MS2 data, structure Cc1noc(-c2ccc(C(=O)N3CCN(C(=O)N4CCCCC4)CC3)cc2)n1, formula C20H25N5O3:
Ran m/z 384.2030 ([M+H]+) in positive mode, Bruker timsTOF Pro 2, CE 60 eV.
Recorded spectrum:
strong (>30%): 103.018 159.056 187.050 112.076 104.026
medium (5-30%): 75.024 69.070 90.034 118.030 74.016
weak (<5%): 130.030 131.061 132.020 84.081
Collision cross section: 193.8
